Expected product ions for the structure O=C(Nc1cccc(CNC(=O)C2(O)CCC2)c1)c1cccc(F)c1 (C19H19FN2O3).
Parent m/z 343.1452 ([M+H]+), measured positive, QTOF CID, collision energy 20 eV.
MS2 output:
132.0447, int 2 / 228.0823, int 100 / 245.1090, int 11 / 325.1353, int 14 / 343.1460, int 3
